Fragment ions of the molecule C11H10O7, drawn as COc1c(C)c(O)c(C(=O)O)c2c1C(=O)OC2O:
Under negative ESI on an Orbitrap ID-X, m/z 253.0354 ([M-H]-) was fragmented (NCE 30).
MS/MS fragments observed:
| mass/charge | norm. int. (%) | Annotation |
| ----- | ----- | ----- |
| 135.0449 | 65 | C8H7O2- |
| 137.0606 | 4 | C8H9O2- |
| 147.0450 | 4 | C9H7O2- |
| 150.0320 | 20 | C8H6O3- |
| 165.0553 | 100 | C9H9O3- |
| 191.0346 | 4 | C10H7O4- |
| 253.0347 | 3 | C11H9O7- |
